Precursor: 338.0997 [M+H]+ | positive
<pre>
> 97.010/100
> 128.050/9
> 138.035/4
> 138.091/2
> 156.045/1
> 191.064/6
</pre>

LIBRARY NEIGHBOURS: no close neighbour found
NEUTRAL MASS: 337.0919
FORMULA: C15H19N3O2S2
FRAGMENTS: 128.050 C9H6N+
GROUPS: sulfone, tertiary amine, pyridine, piperazine, thiophene
SMILES: CS(=O)(=O)c1ccc(N2CCN(Cc3cccs3)CC2)nc1
INSTRUMENT: Orbitrap ID-X
COLLISION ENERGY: 30% (normalized)
